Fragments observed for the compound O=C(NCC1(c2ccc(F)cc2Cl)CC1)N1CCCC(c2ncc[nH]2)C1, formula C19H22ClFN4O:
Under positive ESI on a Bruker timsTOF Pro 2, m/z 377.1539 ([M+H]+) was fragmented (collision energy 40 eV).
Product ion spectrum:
+++ 30-100%:
178.0982 [C9H12N3O+]
++ 5-30%:
123.0924; 135.0922 [C8H11N2+]; 152.1189
+ 0-5%:
95.0612; 148.0690 [C10H9F+]; 149.0714 [C8H9N2O+]; 183.0378 [C10H9ClF+]
CCS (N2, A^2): 180.8
